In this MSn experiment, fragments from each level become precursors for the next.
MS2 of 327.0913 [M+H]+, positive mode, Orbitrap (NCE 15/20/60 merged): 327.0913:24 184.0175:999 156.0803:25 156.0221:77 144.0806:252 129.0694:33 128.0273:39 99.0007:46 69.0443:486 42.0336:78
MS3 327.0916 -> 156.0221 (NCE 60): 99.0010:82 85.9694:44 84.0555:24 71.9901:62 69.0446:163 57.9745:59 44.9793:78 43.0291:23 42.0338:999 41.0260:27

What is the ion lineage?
C16H15N4O2S+ -(C11H9NO)-> C5H6N3OS+
FORMULA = C16H14N4O2S
SMILES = c1(NC(=O)CSc2nc(=O)c(C)n[nH]2)ccc2ccccc2c1
